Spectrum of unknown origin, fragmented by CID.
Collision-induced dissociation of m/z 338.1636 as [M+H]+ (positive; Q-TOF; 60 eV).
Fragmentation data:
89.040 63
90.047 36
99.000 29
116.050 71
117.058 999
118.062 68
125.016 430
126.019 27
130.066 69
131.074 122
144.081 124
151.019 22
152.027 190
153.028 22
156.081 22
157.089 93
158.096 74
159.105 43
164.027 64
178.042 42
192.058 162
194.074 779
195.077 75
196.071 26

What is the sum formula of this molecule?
C17H24ClN3O2
Resolved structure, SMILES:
COC1CC(C(N)=O)N(Cc2c(Cl)cccc2N2CCCC2)C1
